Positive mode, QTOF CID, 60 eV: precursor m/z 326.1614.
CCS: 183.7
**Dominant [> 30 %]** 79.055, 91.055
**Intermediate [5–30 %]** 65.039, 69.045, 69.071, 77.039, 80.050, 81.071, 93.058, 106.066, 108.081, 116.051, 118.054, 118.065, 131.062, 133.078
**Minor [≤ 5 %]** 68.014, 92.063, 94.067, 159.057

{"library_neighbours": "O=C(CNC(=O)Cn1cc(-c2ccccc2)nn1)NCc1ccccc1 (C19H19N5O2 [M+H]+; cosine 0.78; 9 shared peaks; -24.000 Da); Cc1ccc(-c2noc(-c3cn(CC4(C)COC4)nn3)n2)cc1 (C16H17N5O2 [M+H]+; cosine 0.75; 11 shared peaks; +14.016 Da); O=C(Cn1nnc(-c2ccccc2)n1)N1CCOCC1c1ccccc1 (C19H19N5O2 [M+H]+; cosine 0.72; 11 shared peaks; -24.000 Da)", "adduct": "[M+H]+", "candidate_formulas": "C17H19N5O2 (+0.8 ppm), C11H21F2N5O4 (-6.3 ppm), C11H24ClN5O4 (+7.5 ppm); 30 CHNOPSFCl formulas within 10 ppm", "formula": "C17H19N5O2", "fragments": "91.055 C7H7+, 81.071 C6H9+, 79.055 C6H7+, 77.039 C6H5+, 65.039 C5H5+", "rdbe": "11", "name": "5-{1-[(3-ethyloxetan-3-yl)methyl]-1H-1,2,3-triazol-4-yl}-3-(4-methylphenyl)-1,2,4-oxadiazole", "smiles": "CCC1(Cn2cc(-c3nc(-c4ccc(C)cc4)no3)nn2)COC1"}
